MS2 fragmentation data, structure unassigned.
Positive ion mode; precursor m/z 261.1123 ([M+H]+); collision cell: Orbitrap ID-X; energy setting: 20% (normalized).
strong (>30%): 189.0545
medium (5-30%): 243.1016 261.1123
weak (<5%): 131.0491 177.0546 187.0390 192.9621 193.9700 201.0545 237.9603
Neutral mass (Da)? 260.1049
Assign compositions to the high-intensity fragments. 243.1016 C15H15O3+; 189.0545 C11H9O3+
Anyone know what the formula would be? C15H16O4
Chemotaxonomic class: Phenylpropanoids and polyketides > Coumarins and derivatives
Groups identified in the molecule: ketone, methoxy, benzene ring
SMILES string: COc1ccc2ccc(=O)oc2c1CC(=O)C(C)C
Which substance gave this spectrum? Isomeranzin
Reported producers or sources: Murraya paniculata, Triphasia trifolia, Murraya exotica and others
